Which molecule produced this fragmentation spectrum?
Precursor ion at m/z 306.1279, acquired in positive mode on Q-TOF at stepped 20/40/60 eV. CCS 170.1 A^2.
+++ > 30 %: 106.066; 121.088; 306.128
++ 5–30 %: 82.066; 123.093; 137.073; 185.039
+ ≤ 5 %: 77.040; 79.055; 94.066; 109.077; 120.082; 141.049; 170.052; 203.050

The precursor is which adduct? [M+H]+. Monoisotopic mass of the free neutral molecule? 305.1198. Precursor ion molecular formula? C15H20N3O2S+. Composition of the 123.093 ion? C7H11N2+. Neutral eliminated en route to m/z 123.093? C8H9NO2S. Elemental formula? C15H19N3O2S. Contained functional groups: aniline nitrogen; sulfonamide; benzene ring; imidazole. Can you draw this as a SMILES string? CCc1ccccc1NS(=O)(=O)c1cn2c(n1)CCCC2.
